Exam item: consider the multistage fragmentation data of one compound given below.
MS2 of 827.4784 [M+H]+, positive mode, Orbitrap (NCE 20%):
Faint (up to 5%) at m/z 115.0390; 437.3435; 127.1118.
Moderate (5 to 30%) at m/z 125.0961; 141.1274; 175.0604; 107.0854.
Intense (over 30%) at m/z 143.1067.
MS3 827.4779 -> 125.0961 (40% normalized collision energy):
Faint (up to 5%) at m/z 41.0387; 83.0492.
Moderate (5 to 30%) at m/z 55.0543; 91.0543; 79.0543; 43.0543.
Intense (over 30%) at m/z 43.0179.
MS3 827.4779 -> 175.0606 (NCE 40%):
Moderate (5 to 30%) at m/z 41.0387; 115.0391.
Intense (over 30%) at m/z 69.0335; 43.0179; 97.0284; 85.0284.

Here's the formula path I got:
C43H71O15+ -(C35H58O14)-> C8H13O+
C43H71O15+ -(C36H60O10)-> C7H11O5+
- Formula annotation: C43H70O15
- Library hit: Isoastragaloside II
- Can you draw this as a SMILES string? CC(=O)OC1C(O)COC(OC2CCC34CC35CCC3(C)C(C6(C)CCC(C(C)(C)O)O6)C(O)CC3(C)C5CC(OC3OC(CO)C(O)C(O)C3O)C4C2(C)C)C1O
- Typical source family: Fabaceae
